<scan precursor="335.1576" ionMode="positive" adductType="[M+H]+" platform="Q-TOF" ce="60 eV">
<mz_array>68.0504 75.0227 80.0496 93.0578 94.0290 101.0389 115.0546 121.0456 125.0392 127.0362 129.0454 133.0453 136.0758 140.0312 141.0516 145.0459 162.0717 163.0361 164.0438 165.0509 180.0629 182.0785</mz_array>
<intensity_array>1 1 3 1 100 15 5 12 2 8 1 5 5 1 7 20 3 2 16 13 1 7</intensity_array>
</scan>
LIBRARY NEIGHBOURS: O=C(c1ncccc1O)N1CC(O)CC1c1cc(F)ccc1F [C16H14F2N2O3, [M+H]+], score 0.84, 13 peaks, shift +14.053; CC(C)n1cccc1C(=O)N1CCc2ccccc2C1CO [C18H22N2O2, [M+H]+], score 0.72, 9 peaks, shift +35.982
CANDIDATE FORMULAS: C13H23F5N2S (+0.3 ppm), C13H18N8O3 (+0.4 ppm), C18H20F2N2O2 (+3.1 ppm), C15H27ClN2O2S (+6.4 ppm), C9H22N10S2 (+9.8 ppm); 50 CHNOPSFCl formulas within 10 ppm
FORMULA: C18H20F2N2O2
FRAGMENTS: 165.0509 C10H7F2+; 164.0438 C10H6F2+; 127.0362 C7H5F2+; 101.0389 C8H5+; 94.0290 C5H4NO+
SMILES: CC(C)n1cccc1C(=O)N1CC(O)CC1c1cc(F)ccc1F
